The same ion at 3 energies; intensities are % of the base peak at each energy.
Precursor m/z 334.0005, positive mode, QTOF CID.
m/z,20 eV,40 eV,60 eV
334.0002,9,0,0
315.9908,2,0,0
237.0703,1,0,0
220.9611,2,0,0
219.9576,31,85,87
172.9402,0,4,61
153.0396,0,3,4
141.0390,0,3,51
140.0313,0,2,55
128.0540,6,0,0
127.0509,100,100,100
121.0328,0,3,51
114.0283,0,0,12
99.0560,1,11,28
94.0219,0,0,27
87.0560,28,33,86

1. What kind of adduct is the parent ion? [M+H]+
2. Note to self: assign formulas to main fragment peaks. 219.9576 C7H5BrF2N+, 172.9402 C6H3BrF+, 141.0390 C7H5F2N+, 140.0313 C7H4F2N+, 127.0509 C5H7N2O2+, 99.0560 C4H7N2O+, 87.0560 C3H7N2O+
3. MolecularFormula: C11H10BrF2N3O2
4. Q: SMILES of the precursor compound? O=C(CNc1cc(Br)c(F)cc1F)N1CCNC1=O
